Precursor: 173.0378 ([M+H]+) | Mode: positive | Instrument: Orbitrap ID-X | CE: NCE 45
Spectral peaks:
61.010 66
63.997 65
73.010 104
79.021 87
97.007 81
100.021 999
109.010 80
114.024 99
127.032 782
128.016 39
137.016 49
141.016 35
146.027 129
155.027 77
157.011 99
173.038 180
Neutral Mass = 172.0306
Precursor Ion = C6H9N2O2S+
Fragments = 127.032 C5H7N2S+, 114.024 C4H6N2S+, 100.021 C4H6NS+
Neutral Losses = CH2O2 (formic acid (or H2O + CO)) to 127.032
Formula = C6H8N2O2S
Rdbe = 4
Groups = carboxylic acid, aniline nitrogen, thiazole
Smiles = Cc1csc(NCC(=O)O)n1
